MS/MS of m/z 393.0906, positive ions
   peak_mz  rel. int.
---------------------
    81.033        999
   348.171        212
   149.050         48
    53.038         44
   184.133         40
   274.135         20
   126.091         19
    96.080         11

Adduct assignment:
[M+H]+
neutral_monoisotopic_mass:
392.0831
What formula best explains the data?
C21H16N2O4S
Top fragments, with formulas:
81.033 C5H5O+; 53.038 C4H5+
Index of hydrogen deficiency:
15
Structural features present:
ester; amide; methoxy; benzene ring; furan; thiazole
Canonical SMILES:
COC(=O)c1ccc(C(=O)N(Cc2ccco2)c2nc3ccccc3s2)cc1
MS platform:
Orbitrap ID-X
Which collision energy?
merged NCE 20/30/60
